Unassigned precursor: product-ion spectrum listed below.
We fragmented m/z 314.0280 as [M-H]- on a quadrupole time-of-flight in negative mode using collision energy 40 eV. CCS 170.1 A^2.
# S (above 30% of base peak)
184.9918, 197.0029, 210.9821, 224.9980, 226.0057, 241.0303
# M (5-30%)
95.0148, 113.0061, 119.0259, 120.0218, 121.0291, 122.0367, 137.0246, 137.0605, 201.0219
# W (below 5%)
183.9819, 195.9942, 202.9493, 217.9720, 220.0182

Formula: C11H13N3O4S2
Rdbe: 7
Groups: methoxy, sulfonamide, benzene ring
Smiles: COc1ccc(S(=O)(=O)Nc2nnc(C)s2)cc1OC
